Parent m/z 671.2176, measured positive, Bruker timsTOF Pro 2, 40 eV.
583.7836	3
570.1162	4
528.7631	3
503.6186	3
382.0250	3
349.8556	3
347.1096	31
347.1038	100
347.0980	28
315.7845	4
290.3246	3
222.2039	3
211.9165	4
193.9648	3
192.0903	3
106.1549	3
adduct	[2M+Na]+
neutral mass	324.1144
formula	C15H20N2O4S
